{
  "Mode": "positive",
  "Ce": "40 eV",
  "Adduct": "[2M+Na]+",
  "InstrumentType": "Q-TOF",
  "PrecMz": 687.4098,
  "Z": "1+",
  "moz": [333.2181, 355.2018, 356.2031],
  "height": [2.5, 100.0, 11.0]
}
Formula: C19H28N2O3
